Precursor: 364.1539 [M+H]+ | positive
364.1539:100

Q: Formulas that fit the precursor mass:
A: C12H19F2N7O4 (-0.1 ppm), C9H24Cl2FN9O (+0.4 ppm), C22H21NO4 (-1.2 ppm); 39 CHNOPSFCl formulas within 5 ppm
Q: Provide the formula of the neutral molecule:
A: C22H21NO4
Q: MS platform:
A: Orbitrap ID-X
Q: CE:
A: 20% (normalized)
